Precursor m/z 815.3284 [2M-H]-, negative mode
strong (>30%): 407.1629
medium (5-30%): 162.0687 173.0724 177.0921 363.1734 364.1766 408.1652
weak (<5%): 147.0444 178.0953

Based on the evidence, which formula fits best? C23H24N2O5. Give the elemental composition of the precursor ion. C46H47N4O10-. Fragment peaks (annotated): 407.1629 C23H23N2O5-; 177.0921 C11H13O2-; 173.0724 C10H9N2O-. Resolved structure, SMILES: COc1cc2c(cc1OC)C(CC(=O)O)N(C(=O)c1cn(C)c3ccccc13)CC2. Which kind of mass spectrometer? Bruker timsTOF Pro 2. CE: 20/40/60 eV combined. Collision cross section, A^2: 276.8.
